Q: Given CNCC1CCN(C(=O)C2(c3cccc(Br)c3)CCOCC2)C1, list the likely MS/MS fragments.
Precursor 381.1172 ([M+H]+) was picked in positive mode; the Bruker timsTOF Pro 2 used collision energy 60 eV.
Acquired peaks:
>30% at m/z 104.062, 116.063, 129.071 [C10H9+], 130.078 [C10H10+], 142.078 [C11H10+], 168.965 [C7H6Br+], 180.965 [C8H6Br+].
5-30% at m/z 83.049 [C5H7O+], 102.046, 115.055, 117.071, 128.062, 141.071 [C11H9+], 145.064, 182.979 [C8H8Br+], 194.980 [C9H8Br+], 208.997 [C10H10Br+].
<5% at m/z 141.067, 169.973 [C7H7Br+].
CCS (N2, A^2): 176.6
